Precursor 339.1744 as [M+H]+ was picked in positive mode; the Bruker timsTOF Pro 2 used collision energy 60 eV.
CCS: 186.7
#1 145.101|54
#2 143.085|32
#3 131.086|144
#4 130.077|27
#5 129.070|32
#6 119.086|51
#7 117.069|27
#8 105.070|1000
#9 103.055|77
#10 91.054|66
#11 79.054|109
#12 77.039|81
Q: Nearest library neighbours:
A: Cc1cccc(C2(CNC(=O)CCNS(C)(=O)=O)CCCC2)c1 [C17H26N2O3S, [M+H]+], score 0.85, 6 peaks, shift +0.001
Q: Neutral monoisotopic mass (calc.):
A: 338.1664
Q: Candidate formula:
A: C17H26N2O3S
Q: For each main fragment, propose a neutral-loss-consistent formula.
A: 131.086 C10H11+; 105.070 C8H9+; 79.054 C6H7+
Q: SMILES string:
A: CNS(=O)(=O)CC(=O)N1CCC(CCc2ccc(C)cc2)CC1
